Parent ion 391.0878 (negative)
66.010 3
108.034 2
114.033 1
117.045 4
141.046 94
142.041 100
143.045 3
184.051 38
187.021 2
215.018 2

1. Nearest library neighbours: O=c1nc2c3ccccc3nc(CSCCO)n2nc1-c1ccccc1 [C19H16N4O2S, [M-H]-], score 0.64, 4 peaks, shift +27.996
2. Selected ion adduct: [M-H]-
3. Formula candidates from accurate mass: C14H21ClF4N2O2S (+0.6 ppm), C10H21ClN4O10 (+1.2 ppm), C20H16N4O3S (+2.0 ppm), C17H20N4O3S2 (-6.6 ppm); 185 CHNOPSFCl formulas within 10 ppm
4. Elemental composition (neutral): C20H16N4O3S
5. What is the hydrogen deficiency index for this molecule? 15
6. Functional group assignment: carboxylic acid, thioether, benzene ring, pyrimidine
7. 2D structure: CC(SCc1nc2ccccc2c2nc(=O)c(-c3ccccc3)nn12)C(=O)O
8. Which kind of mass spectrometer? Bruker timsTOF Pro 2
9. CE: 60 eV
10. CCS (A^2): 192.4
